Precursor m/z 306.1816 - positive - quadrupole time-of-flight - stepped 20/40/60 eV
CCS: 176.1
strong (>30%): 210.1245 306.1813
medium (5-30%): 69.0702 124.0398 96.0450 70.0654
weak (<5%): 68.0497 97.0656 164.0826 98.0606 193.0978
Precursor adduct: [M+H]+. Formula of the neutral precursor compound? C16H23N3O3. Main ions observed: 210.1245 C10H16N3O2+; 124.0398 C6H6NO2+; 96.0450 C5H6NO+; 70.0654 C4H8N+; 69.0702 C5H9+. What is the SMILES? Cc1nc(C)c(C(=O)NC2CCN(C(=O)C3CCCC3)C2)o1.
